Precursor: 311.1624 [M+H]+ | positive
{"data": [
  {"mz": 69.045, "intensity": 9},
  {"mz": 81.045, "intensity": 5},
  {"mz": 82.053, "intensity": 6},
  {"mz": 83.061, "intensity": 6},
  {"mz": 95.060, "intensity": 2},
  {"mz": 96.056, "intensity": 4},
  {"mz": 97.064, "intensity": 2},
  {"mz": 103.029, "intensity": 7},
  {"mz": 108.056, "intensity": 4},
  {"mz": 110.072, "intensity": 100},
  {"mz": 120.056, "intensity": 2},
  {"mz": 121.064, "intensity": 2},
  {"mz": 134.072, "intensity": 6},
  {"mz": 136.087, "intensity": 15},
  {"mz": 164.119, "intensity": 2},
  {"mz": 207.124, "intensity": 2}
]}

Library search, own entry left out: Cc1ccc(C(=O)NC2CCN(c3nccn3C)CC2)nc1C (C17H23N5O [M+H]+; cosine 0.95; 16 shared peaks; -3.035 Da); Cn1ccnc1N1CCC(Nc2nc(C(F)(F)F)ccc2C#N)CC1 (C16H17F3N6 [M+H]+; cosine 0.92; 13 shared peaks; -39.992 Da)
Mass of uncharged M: 310.1542
Which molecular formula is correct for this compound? C16H18N6O
MS2 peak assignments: 136.087 C7H10N3+, 134.072 C7H8N3+, 110.072 C5H8N3+, 103.029 C6H3N2+, 83.061 C4H7N2+, 82.053 C4H6N2+, 81.045 C4H5N2+, 69.045 C3H5N2+
Structure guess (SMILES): N1(c2nccn2C)CCC(NC(=O)c2ccc(C#N)cn2)CC1
Instrument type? Bruker timsTOF Pro 2
Collision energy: 60 eV
CCS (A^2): 176.3
